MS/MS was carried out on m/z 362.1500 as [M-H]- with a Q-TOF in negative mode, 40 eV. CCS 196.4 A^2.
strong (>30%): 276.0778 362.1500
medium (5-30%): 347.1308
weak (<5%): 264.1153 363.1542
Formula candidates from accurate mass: C21H21N3O3 (-2.8 ppm), C15H26ClN3O5 (+3.2 ppm), C19H20F3N3O (+3.9 ppm), C22H19F2N3 (+7.1 ppm), C14H29ClF2NO3P (+8.6 ppm); 69 CHNOPSFCl formulas within 10 ppm. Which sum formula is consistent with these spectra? C21H21N3O3. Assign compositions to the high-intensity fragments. 347.1308 C20H17N3O3-, 276.0778 C16H10N3O2-, 264.1153 C16H14N3O-. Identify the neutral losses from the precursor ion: CH3 (a methyl radical) to 347.1308. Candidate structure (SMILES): c1(-n2nc(-c3cccc(OC)c3)cc2NC(=O)C2CCCO2)ccccc1.
